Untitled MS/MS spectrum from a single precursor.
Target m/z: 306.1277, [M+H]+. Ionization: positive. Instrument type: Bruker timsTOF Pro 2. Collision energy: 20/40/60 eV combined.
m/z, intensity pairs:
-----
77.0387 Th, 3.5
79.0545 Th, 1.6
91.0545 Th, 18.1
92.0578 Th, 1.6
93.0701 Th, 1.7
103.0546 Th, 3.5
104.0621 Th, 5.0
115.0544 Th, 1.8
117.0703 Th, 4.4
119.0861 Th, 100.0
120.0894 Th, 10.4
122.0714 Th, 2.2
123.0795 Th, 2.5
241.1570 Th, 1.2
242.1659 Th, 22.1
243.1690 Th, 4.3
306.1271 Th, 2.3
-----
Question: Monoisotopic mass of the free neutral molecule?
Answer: 305.1198
Question: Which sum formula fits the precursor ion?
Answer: C15H20N3O2S+
Question: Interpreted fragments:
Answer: 119.0861 C9H11+, 104.0621 C8H8+, 91.0545 C7H7+
Question: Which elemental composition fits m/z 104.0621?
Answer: C8H8+
Question: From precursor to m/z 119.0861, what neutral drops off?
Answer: C6H9N3O2S
Question: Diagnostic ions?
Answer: 91.0545 = benzyl/tropylium; 77.0387 = phenyl
Question: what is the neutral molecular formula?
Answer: C15H19N3O2S
Question: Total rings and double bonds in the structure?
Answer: 8
Question: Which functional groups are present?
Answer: benzene ring
Question: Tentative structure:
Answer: Cc1ccc(CS(=O)(=O)Cc2nc(C3CC3)n[nH]2)cc1C
